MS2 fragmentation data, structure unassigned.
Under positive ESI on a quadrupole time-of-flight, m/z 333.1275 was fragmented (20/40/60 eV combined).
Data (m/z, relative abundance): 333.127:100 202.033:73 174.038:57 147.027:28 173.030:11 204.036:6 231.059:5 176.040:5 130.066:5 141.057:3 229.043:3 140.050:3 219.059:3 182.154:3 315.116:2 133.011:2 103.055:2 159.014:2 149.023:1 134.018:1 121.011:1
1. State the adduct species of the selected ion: [M+H]+
2. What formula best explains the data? C17H20N2O3S
3. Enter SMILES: Cc1nc(-c2cccs2)ccc1C(=O)NCC1(O)CCOC1C
